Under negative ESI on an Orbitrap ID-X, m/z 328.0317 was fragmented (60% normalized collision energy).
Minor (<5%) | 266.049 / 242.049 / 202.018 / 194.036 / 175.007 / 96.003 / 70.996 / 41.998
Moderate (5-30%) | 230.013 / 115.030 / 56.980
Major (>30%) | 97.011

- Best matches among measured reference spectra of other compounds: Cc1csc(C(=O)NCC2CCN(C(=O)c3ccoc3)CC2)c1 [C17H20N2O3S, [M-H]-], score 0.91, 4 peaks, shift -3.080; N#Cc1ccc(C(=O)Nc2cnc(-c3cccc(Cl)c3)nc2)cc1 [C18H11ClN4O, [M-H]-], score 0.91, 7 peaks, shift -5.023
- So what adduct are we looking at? [M-H]-
- Determine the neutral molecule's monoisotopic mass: 329.0390
- what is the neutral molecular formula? C16H12ClN3OS
- Substance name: N-[2-(3-chlorophenyl)pyrimidin-5-yl]-5-methylthiophene-2-carboxamide
- What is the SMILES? Cc1ccc(C(=O)Nc2cnc(-c3cccc(Cl)c3)nc2)s1
